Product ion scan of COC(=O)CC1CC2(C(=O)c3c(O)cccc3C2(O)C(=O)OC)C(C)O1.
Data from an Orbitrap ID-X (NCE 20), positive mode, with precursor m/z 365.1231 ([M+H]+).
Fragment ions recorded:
MINOR: 305.102 [C16H17O6+],229.050 [C13H9O4+],315.087 [C17H15O6+],215.034 [C12H7O4+],287.092 [C16H15O5+],333.098 [C17H17O7+],248.068 [C13H12O5+],245.081 [C14H13O4+] | MODERATE: 289.071 [C15H13O6+],227.071 [C14H11O3+],273.076 [C15H13O5+],247.060 [C13H11O5+],239.034 [C14H7O4+],283.061 [C16H11O5+],211.039 [C13H7O3+],257.045 [C14H9O5+],255.065 [C15H11O4+] | MAJOR: 271.060 [C15H11O5+],243.065 [C14H11O4+],303.087 [C16H15O6+]
